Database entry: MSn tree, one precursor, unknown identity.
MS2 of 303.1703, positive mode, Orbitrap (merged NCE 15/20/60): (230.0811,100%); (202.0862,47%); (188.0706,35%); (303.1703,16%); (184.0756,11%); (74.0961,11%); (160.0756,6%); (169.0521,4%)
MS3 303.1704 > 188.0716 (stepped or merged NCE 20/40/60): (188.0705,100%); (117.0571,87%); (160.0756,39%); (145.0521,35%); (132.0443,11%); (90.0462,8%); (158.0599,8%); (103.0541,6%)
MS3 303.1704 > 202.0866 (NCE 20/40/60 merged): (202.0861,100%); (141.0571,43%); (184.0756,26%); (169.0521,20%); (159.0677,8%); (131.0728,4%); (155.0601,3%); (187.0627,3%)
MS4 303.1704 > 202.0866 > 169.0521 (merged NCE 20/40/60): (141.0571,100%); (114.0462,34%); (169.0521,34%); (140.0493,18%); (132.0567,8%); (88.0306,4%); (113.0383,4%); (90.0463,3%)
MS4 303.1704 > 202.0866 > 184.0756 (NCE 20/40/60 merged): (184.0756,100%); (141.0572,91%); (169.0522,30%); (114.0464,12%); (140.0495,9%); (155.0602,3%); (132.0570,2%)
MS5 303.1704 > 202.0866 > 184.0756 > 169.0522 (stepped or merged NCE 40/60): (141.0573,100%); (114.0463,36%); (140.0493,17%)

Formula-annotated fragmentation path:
C17H23N2O3+ -(C6H13NO)-> C11H10NO2+
C17H23N2O3+ -(C5H11NO)-> C12H12NO2+ -(CH5O)-> C11H7NO+
C17H23N2O3+ -(C5H11NO)-> C12H12NO2+ -(H2O)-> C12H10NO+ -(CH3)-> C11H7NO+
So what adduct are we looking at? [M+H]+. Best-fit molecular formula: C17H22N2O3. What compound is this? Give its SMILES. CCCN(C)C(=O)CCc1cc2cc(OC)ccc2[nH]c1=O. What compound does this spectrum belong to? 3-(2-hydroxy-6-methoxyquinolin-3-yl)-N-methyl-N-propylpropanamide.
